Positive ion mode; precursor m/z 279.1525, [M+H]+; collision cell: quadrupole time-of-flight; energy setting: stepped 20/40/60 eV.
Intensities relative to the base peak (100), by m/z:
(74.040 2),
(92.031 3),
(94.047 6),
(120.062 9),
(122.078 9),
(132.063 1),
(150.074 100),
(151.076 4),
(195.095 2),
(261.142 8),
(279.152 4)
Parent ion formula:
C12H21F2N2O3+
For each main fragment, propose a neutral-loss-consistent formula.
261.142 C12H19F2N2O2+; 150.074 C6H10F2NO+; 122.078 C5H10F2N+; 120.062 C5H8F2N+; 94.047 C3H6F2N+; 92.031 C3H4F2N+
Based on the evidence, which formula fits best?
C12H20F2N2O3
Name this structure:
4-(2,2-difluoroethyl)-N-[(1r,3s)-3-hydroxy-3-methylcyclobutyl]morpholine-3-carboxamide
Give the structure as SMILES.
CC1(O)CC(NC(=O)C2COCCN2CC(F)F)C1
